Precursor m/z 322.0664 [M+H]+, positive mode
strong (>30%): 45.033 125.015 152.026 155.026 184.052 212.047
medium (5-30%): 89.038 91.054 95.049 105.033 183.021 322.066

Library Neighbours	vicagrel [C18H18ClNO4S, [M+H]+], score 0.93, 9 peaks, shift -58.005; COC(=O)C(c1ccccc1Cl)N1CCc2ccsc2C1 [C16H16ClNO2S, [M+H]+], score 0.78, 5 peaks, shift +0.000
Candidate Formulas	C10H15ClF3NO5 (+0.1 ppm), C16H16ClNO2S (+0.3 ppm), C9H15F4N3OS2 (-0.4 ppm), C9H16ClN7S2 (-1.8 ppm), C12H14F2NO5P (+4.2 ppm); 36 CHNOPSFCl formulas within 5 ppm
Formula	C16H16ClNO2S
Class	Amino acids, peptides, and analogues
Groups	ester, methoxy, tertiary amine, benzene ring, thiophene, aryl chloride
Smiles	COC(=O)C(c1ccccc1Cl)N1CCc2sccc2C1
Name	clopidogrel
Instrument	Orbitrap ID-X, MSn scans merged into one pseudo-MS2
Collision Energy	merged NCE 20/30/40/60
